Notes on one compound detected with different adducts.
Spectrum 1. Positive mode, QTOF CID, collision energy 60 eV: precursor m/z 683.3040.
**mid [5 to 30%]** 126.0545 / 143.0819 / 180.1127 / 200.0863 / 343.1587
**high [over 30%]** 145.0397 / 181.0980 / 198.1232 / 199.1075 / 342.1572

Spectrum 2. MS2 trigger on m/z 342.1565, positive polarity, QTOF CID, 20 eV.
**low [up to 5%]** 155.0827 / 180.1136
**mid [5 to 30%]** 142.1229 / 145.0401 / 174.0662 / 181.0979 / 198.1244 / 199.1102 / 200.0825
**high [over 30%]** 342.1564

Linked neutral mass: 341.1484 from 683.3040 as [2M+H]+, 341.1492 from 342.1565 as [M+H]+
Q: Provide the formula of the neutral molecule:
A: C17H19N5O3
Q: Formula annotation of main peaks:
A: from the [2M+H]+ precursor, 342.1572 C17H20N5O3+, 198.1232 C9H16N3O2+, 181.0980 C9H13N2O2+, 145.0397 C8H5N2O+, 126.0545 C6H8NO2+
Q: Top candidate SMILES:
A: CNC(=O)C1CC(=O)N(C2CN(C(=O)c3c[nH]c4cccnc34)C2)C1
